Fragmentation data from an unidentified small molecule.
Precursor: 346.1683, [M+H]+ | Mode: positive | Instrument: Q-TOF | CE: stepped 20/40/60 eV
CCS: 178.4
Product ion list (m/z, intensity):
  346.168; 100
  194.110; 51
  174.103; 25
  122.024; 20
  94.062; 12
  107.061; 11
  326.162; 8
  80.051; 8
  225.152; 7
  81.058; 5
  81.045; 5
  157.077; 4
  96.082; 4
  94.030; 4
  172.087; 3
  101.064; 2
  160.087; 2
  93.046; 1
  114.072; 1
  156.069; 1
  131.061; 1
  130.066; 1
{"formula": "C17H20FN5O2", "smiles": "CN(CC1CC(F)CN1Cc1ncccn1)C(=O)c1ccc(O)nc1"}
